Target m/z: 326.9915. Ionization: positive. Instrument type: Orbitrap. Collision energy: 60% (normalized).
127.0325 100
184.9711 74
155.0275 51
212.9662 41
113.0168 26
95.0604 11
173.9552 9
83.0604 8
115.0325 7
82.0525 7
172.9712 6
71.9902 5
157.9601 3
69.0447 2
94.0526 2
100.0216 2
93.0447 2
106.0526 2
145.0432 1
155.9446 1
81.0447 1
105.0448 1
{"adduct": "[M+H]+", "formula": "C11H11BrN4OS", "smiles": "n1(C)ccnc1SCC(=O)Nc1ccc(Br)cn1"}
